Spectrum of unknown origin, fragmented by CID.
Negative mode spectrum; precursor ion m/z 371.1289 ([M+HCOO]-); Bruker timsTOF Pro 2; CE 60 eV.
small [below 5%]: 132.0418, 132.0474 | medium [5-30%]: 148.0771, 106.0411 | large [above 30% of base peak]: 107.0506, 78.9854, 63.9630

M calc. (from [M+HCOO]-): 371.1289 - 44.9982 = 326.1307 Da
54 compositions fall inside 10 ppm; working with C15H22N2O4S (+2.1 ppm; RDBE 6).
Top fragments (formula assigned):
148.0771 C9H10NO-, loss of C7H13NO5S
107.0506 C7H7O-, loss of C9H16N2O5S
106.0411 C7H6O-, loss of C9H17N2O5S
78.9854 CH3O2S-, loss of C15H20N2O4
63.9630 O2S-, loss of C16H23N2O4
Each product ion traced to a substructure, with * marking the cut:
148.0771 *NC1COc2ccc(C)cc21
107.0506 *Oc1ccc(C)cc1*
106.0411 *Oc1ccc(C)cc1*
78.9854 *S(C)(=O)=O
The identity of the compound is Cc1ccc2c(c1)C(NC(=O)NCC(C)(C)S(C)(=O)=O)CO2, formula C15H22N2O4S.
